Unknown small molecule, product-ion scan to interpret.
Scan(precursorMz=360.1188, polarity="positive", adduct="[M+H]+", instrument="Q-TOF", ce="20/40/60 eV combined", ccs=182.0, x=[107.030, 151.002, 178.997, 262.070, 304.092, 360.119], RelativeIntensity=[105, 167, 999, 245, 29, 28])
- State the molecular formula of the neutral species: C18H18FN3O2S
- Inferred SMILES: CCc1nc(C2CCCCN2C(=O)c2cc3cc(F)ccc3s2)no1
